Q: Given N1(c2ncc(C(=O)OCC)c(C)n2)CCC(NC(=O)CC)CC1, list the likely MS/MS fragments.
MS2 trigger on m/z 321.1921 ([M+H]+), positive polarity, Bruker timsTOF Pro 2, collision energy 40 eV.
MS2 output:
Short (0-5%):
218.0928
Medium (5-30%):
148.0512 202.0981 248.1400 275.1513
Tall (30-100%):
166.0615 192.0776 194.0931 220.1088
Ion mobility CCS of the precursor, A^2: 178.8
